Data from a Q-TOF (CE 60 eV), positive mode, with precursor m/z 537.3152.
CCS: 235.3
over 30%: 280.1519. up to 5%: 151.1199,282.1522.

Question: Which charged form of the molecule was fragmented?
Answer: [2M+Na]+
Question: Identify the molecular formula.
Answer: C13H23NO4
Question: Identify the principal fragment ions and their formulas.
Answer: 280.1519 C13H23NNaO4+
Question: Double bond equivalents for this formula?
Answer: 3
